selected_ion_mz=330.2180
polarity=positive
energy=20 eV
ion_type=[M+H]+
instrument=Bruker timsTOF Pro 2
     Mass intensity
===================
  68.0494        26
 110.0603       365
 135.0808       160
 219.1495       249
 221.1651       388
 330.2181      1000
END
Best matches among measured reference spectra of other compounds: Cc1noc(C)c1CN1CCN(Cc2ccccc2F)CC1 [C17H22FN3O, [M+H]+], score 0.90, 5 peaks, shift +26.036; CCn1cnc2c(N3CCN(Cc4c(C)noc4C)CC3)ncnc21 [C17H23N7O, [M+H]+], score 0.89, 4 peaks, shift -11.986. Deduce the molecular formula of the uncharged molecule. C19H27N3O2. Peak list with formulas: 221.1651 C13H21N2O+, 219.1495 C13H19N2O+, 135.0808 C9H11O+, 110.0603 C6H8NO+. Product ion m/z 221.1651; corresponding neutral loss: C6H7NO. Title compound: 1-[(3,5-dimethyl-1,2-oxazol-4-yl)methyl]-4-[2-(4-methoxyphenyl)ethyl]piperazine. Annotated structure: c1cc(CCN2CCN(Cc3c(C)noc3C)CC2)ccc1OC.
